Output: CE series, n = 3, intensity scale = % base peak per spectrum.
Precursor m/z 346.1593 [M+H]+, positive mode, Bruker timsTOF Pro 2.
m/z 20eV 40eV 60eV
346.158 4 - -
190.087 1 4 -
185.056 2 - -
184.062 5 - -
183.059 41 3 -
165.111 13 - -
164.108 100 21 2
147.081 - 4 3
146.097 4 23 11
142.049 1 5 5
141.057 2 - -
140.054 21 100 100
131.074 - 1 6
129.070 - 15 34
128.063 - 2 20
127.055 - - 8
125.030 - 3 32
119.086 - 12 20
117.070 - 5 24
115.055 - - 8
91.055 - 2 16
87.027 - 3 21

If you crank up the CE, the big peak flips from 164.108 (C10H14NO+) to 140.054 (C7H10NS+).
Note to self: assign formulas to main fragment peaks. 183.059 C8H11N2OS+, 164.108 C10H14NO+, 146.097 C10H12N+, 140.054 C7H10NS+, 129.070 C10H9+, 128.063 C10H8+, 125.030 C6H7NS+, 119.086 C9H11+
Which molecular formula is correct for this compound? C18H23N3O2S
Structure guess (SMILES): CCc1cnc(C(C)NC(=O)N2CCc3ccccc3C2CO)s1
